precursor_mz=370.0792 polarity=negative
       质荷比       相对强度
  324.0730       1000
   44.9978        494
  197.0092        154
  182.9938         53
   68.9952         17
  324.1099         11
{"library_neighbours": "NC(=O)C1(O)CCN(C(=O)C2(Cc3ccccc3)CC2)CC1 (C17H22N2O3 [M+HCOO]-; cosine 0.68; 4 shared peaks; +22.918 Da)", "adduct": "[M+HCOO]-", "neutral_mass": "325.0805", "candidate_formulas": "C15H19NO3S2 (+1.1 ppm), C12H15ClF3N3O2 (+1.6 ppm), C11H15F3N3O3P (+2.1 ppm); 33 CHNOPSFCl formulas within 5 ppm", "formula": "C12H15ClF3N3O2", "precursor_ion": "C13H16ClF3N3O4-", "fragments": "324.0730 C12H14ClF3N3O2-; 197.0092 C6H5ClF3N2-; 182.9938 C5H3ClF3N2-", "neutral_losses": "CH2O2 (formic acid from the adduct) to 324.0730", "rdbe": "5", "groups": "amide; pyrazole; trifluoromethyl; aryl chloride", "name": "2-[4-chloro-5-methyl-3-(trifluoromethyl)-1H-pyrazol-1-yl]-N-(tetrahydro-2-furanylmethyl)acetamide", "smiles": "Cc1c(Cl)c(C(F)(F)F)nn1CC(=O)NCC1CCCO1", "instrument": "Orbitrap ID-X", "collision_energy": "merged NCE 15/20/60"}
